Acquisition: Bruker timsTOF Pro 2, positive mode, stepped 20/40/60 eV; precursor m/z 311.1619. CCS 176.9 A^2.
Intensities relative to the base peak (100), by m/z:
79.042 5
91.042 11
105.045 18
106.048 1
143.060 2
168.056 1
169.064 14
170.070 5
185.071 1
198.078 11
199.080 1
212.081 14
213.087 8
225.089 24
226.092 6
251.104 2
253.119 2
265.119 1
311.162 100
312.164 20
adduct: [M+H]+
formula: C16H18N6O
smiles: OCC(CNc1ccc2nnc(-c3ccncc3)n2n1)C1CC1
name: 2-cyclopropyl-3-{[3-(pyridin-4-yl)-[1,2,4]triazolo[4,3-b]pyridazin-6-yl]amino}propan-1-ol
